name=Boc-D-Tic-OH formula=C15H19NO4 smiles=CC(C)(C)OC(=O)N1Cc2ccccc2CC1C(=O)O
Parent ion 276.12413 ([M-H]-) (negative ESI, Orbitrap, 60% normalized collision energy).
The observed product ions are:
strong (>30%): 41.99796 57.03393 115.05449 130.06534
medium (5-30%): 73.06515 128.04964 131.04933 158.06007 176.07094
weak (<5%): 105.07035
